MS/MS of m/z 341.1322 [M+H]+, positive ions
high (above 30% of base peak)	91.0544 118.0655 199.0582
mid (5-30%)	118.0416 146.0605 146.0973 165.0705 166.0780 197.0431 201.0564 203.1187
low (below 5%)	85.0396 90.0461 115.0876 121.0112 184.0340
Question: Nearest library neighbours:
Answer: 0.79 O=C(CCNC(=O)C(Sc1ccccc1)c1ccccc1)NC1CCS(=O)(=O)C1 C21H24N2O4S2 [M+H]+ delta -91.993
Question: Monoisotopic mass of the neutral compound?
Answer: 340.1245
Question: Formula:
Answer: C19H20N2O2S
Question: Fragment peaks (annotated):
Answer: 199.0582 C13H11S+; 118.0655 C8H8N+; 91.0544 C7H7+
Question: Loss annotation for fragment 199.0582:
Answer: C6H10N2O2
Question: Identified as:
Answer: N-[(cyclopropylcarbamoyl)methyl]-2-phenyl-2-(phenylsulfanyl)acetamide
Question: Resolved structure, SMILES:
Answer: O=C(CNC(=O)C(Sc1ccccc1)c1ccccc1)NC1CC1
Question: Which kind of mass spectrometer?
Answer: Bruker timsTOF Pro 2
Question: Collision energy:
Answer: 40 eV
Question: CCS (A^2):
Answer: 182.8
